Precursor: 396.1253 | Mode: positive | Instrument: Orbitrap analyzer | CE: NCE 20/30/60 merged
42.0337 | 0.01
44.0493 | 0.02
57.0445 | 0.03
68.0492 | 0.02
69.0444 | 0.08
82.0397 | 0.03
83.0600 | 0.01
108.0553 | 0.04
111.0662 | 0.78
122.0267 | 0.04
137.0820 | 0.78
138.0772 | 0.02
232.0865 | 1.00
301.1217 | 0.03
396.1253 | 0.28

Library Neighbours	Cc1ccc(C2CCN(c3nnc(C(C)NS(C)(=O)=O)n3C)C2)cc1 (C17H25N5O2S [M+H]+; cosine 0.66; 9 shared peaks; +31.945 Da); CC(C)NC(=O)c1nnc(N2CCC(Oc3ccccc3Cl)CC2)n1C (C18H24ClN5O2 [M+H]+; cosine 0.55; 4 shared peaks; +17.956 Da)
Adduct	[M+H]+
Candidate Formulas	C12H27FNO8PS (+0.3 ppm), C17H22ClN5O2S (-0.6 ppm), C13H21N3O11 (+1.1 ppm), C26H13N5 (+2.3 ppm), C18H17N7O2S (+4.0 ppm); 72 CHNOPSFCl formulas within 5 ppm
Formula	C17H22ClN5O2S
Smiles	CC(NS(C)(=O)=O)c1nnc(N2CC=C(c3cccc(Cl)c3)CC2)n1C
